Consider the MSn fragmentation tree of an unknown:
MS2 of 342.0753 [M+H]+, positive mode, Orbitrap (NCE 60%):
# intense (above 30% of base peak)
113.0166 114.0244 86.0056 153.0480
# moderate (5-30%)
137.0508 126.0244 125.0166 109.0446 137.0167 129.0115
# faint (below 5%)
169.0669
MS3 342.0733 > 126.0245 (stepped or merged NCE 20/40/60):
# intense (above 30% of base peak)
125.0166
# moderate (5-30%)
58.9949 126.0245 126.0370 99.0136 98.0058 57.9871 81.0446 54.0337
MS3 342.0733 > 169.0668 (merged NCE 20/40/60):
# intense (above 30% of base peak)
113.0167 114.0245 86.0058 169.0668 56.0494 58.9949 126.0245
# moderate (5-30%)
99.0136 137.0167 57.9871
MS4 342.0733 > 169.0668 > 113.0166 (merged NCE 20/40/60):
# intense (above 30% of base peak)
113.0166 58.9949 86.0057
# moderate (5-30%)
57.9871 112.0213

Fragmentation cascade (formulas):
C14H17FN3O2S2+ -(C9H11FNO2S)-> C5H6N2S+
C14H17FN3O2S2+ -(C7H6FO2S)-> C7H11N3S+ -(C3H6N)-> C4H5N2S+
Formula: C14H16FN3O2S2
Smiles: Cc1cc(S(=O)(=O)NC2CCN(c3nccs3)C2)ccc1F
